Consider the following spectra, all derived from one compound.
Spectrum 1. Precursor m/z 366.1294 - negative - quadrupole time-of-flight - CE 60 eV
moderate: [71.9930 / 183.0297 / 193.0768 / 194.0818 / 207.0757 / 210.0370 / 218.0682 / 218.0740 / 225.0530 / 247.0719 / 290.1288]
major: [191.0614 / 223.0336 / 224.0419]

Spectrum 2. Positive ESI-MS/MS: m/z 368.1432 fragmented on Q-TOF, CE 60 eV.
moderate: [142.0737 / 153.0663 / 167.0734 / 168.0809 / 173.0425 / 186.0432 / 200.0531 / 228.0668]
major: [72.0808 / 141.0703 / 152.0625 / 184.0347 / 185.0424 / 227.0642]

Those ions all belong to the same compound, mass 367.1367 from 366.1294 as [M-H]-; 367.1359 from 368.1432 as [M+H]+.
Formula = C20H21N3O2S
Fragments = from the [M+H]+ precursor, 227.0642 C13H11N2S+; 72.0808 C4H10N+
Smiles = CC(=O)NC(C(=O)Nc1nc(-c2ccc3ccccc3c2)cs1)C(C)C
